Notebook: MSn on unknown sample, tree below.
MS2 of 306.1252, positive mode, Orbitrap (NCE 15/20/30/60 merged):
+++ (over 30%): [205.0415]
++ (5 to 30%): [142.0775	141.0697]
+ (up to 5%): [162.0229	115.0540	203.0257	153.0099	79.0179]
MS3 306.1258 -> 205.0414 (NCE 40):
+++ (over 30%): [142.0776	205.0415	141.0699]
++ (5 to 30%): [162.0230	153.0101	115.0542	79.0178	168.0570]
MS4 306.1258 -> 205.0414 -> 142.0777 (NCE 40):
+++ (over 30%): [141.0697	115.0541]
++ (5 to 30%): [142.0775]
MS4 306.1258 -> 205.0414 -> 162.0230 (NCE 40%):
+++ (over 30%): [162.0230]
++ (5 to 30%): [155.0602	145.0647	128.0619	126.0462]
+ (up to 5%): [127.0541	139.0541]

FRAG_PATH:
C17H21ClNO2+ -(C5H11NO)-> C12H10ClO+ -(CClO)-> C11H10+
C17H21ClNO2+ -(C5H11NO)-> C12H10ClO+ -(C2H3O)-> C10H7Cl+
Q: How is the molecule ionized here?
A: [M+H]+
Q: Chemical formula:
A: C17H20ClNO2
Q: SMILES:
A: Clc1cccc(-c2ccc(CNCC3CCCO3)o2)c1C
